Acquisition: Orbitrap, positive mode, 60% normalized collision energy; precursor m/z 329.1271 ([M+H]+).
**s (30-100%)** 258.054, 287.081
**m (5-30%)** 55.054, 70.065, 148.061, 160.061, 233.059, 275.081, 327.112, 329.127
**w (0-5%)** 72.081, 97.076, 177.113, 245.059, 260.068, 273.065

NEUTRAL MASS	328.1203
PRECURSOR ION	C16H18ClN6+
FRAGMENTS	287.081 C13H12ClN6+; 258.054 C12H9ClN5+; 148.061 C6H6N5+; 70.065 C4H8N+; 55.054 C4H7+
NEUTRAL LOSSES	C4H9N (pyrrolidine) to 258.054
FORMULA	C16H17ClN6
GROUPS	aniline nitrogen; benzene ring; pyrrolidine; pyrazole; pyrimidine; aryl chloride
NAME	N-(3-chlorophenyl)-1-methyl-6-(pyrrolidin-1-yl)-1H-pyrazolo[3,4-d]pyrimidin-4-amine
SMILES	Cn1ncc2c(Nc3cccc(Cl)c3)nc(N3CCCC3)nc21
